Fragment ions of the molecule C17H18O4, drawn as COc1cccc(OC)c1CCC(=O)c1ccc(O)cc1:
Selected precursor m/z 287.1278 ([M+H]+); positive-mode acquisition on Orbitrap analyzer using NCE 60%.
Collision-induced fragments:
Product m/z	I	label
65.0383	5	C5H5+
77.0383	2	C6H5+
91.0539	100	C7H7+
93.0696	35	C7H9+
95.0488	14	C6H7O+
103.0539	8	C8H7+
109.0645	45	C7H9O+
121.0646	3	C8H9O+
123.0802	13	C8H11O+
139.0753	6	C8H11O2+
151.0753	30	C9H11O2+
